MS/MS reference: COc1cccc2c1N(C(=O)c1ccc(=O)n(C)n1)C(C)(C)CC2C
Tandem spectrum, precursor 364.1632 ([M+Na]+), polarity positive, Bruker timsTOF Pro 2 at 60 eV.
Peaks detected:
Mz=105.0703; int=100; assignment=C8H9+ | Mz=128.0625; int=78; assignment=C10H8+
Mz=79.0549; int=41; assignment=C6H7+ | Mz=115.0551; int=37; assignment=C9H7+
Mz=163.0407; int=30 | Mz=116.0636; int=22; assignment=C9H8+
Mz=91.0539; int=18; assignment=C7H7+ | Mz=89.0388; int=16; assignment=C7H5+
Mz=130.0765; int=16 | Mz=117.0337; int=15; assignment=C8H5O+
Mz=135.0437; int=9
